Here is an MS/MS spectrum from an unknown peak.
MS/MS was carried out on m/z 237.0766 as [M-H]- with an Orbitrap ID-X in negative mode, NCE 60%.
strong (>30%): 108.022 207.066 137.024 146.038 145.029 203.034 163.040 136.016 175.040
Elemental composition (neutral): C12H14O5
Top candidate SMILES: COc1cc2c(c(O)c1CO)C(=O)CCC2O
